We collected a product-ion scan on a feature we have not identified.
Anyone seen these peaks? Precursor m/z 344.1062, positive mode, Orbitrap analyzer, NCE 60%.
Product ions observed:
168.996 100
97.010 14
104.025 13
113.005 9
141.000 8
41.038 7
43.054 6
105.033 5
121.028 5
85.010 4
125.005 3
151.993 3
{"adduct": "[M+H]+", "formula": "C17H17N3O3S", "name": "N-(1H-1,3-benzodiazol-2-yl)-2-(propane-1-sulfonyl)benzamide", "smiles": "CCCS(=O)(=O)c1ccccc1C(=O)Nc1nc2ccccc2[nH]1"}
